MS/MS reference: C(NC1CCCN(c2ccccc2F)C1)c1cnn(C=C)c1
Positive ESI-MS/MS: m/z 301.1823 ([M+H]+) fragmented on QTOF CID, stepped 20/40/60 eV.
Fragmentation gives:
Masse 80.050 Int. 4 = C5H6N+; Masse 81.045 Int. 8 = C4H5N2+; Masse 95.030 Int. 2 = C6H4F+; Masse 107.061 Int. 100 = C6H7N2+; Masse 122.040 Int. 8 = C7H5FN+; Masse 136.056 Int. 3 = C8H7FN+; Masse 150.072 Int. 4 = C9H9FN+; Masse 176.088 Int. 3 = C11H11FN+; Masse 178.103 Int. 42 = C11H13FN+; Masse 193.114 Int. 3 = C11H14FN2+
CCS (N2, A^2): 172.5
